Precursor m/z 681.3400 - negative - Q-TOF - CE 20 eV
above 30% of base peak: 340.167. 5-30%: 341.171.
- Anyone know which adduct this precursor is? [2M-H]-
- Determine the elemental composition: C19H23N3O3
- Give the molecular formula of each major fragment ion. 340.167 C19H22N3O3-
- RDB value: 10
